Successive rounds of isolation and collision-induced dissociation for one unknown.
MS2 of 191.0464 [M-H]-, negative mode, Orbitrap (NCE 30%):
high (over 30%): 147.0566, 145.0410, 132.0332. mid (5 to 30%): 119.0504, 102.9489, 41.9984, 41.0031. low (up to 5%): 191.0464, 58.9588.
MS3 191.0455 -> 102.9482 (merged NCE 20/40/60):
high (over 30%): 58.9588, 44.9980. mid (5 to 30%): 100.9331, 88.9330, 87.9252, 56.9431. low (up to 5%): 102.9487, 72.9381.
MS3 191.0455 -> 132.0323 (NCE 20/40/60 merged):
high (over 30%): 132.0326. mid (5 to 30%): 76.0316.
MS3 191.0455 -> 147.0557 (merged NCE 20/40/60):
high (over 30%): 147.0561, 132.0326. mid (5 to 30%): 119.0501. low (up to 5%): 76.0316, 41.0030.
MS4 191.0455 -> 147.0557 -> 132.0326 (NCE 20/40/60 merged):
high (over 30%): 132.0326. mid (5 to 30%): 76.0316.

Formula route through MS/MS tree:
C9H7N2O3- -(C2H3O2)-> C7H4N2O-
C9H7N2O3- -(CO2)-> C8H7N2O- -(CH3)-> C7H4N2O-
formula	C9H8N2O3
smiles	O=C(O)Cn1[nH]c2ccccc2c1=O
